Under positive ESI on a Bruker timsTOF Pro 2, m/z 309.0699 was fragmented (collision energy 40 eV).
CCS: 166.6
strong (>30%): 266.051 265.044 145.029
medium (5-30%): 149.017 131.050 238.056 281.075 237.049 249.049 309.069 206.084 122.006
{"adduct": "[M+H]+", "formula": "C17H12N2O2S", "smiles": "COc1ccccc1C=c1sc2nc3ccccc3n2c1=O"}
